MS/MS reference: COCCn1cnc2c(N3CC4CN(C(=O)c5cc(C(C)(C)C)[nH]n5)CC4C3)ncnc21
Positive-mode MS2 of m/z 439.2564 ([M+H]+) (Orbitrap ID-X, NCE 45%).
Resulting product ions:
| m/z | rel. int. | ion |
|---|---|---|
| 151.0865 | 10 | C8H11N2O+ |
| 169.0971 | 20 |  |
| 220.1186 | 3 | C10H14N5O+ |
| 244.1195 | 12 | C12H14N5O+ |
| 287.1619 | 2 | C14H19N6O+ |
| 289.1775 | 100 | C14H21N6O+ |
| 303.1568 | 2 | C14H19N6O2+ |
| 439.2559 | 30 | C22H31N8O2+ |
